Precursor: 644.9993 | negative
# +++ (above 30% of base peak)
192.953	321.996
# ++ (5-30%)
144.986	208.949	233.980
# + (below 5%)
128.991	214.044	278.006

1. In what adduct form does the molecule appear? [2M-H]-
2. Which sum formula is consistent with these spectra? C11H11ClFNO5S
3. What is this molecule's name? 4-(3-chloro-4-fluorobenzenesulfonyl)morpholine-3-carboxylic acid
4. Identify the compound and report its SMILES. O=C(O)C1COCCN1S(=O)(=O)c1ccc(F)c(Cl)c1
5. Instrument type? Bruker timsTOF Pro 2
6. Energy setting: 20/40/60 eV combined
7. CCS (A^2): 223.0
